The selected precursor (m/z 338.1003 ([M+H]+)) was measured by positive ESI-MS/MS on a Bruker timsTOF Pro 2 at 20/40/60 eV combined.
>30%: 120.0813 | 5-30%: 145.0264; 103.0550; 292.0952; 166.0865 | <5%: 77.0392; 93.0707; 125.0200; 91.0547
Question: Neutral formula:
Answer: C17H14F3NO3
Question: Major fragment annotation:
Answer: 292.0952 C16H13F3NO+, 166.0865 C9H12NO2+, 145.0264 C7H4F3+, 120.0813 C8H10N+
Question: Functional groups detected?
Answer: carboxylic acid; amide; benzene ring; aryl fluoride
Question: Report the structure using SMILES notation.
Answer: O=C(Cc1cc(F)c(F)cc1F)NC(Cc1ccccc1)C(=O)O
